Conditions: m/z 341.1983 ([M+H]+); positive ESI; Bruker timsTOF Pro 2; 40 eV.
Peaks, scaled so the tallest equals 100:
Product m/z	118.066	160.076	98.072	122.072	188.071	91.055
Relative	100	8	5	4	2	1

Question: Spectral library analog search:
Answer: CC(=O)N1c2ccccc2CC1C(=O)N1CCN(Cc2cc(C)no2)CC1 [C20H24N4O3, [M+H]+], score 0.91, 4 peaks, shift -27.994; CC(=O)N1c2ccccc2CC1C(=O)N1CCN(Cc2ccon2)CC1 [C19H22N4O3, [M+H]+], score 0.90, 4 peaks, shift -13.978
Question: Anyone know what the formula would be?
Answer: C19H24N4O2
Question: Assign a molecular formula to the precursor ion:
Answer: C19H25N4O2+
Question: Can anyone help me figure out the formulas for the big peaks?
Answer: 160.076 C10H10NO+, 122.072 C6H8N3+, 118.066 C8H8N+, 98.072 C4H8N3+
Question: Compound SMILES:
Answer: CC(=O)N1c2ccccc2CC1C(=O)Nc1cc(C)nn1C(C)(C)C
